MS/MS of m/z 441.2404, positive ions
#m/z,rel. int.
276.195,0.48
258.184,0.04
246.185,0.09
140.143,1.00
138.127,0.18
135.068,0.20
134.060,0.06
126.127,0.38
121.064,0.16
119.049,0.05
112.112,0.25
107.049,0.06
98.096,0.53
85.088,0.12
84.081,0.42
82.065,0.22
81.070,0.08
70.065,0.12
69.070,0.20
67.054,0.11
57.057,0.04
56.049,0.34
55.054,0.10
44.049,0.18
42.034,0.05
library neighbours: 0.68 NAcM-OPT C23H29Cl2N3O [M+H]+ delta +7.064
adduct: [M+H]+
neutral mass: 440.2345
candidate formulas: C21H38ClFO6 (-2.2 ppm), C17H34ClF5N4O (-2.3 ppm), C14H32N8O8 (-2.7 ppm), C22H36N2O5S (-3.1 ppm), C17H35Cl2FN8 (-3.3 ppm); 57 CHNOPSFCl formulas within 5 ppm
formula: C22H36N2O5S
name: tirofiban
smiles: CCCCS(=O)(=O)NC(Cc1ccc(OCCCCC2CCNCC2)cc1)C(=O)O
instrument: Orbitrap ID-X
collision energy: NCE 60
